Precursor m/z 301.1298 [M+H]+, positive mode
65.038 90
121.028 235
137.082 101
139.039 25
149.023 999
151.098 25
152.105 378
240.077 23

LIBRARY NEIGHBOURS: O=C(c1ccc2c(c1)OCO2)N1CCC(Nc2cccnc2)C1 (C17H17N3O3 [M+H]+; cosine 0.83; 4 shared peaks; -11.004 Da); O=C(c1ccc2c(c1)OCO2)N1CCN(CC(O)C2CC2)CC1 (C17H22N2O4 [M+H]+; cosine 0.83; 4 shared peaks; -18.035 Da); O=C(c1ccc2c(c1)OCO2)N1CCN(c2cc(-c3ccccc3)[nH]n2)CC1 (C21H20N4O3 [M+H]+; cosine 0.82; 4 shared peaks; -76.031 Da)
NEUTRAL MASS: 300.1222
FORMULA: C15H16N4O3
FRAGMENTS: 152.105 C7H12N4+; 149.023 C8H5O3+; 137.082 C6H9N4+; 121.028 C7H5O2+; 65.038 C5H5+
SMILES: CN(C)c1nccc(CNC(=O)c2ccc3c(c2)OCO3)n1
INSTRUMENT: Orbitrap ID-X
COLLISION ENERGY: 60% (normalized)
